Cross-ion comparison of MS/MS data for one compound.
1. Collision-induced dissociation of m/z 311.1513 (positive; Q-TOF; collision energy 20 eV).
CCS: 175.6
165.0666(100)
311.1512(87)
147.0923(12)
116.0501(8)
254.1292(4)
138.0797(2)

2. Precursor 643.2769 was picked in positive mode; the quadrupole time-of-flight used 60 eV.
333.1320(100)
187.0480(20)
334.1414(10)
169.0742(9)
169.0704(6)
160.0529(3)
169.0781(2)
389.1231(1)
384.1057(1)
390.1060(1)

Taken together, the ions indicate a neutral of 310.1440 from 311.1513 as [M+H]+; 310.1438 from 643.2769 as [2M+Na]+.
formula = C17H18N4O2
fragments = from the [M+H]+ precursor, 254.1292 C15H16N3O+; 165.0666 C8H9N2O2+; 147.0923 C9H11N2+; 116.0501 C8H6N+
smiles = COc1ccc(C)nc1NC(=O)N(C)Cc1ccc(C#N)cc1
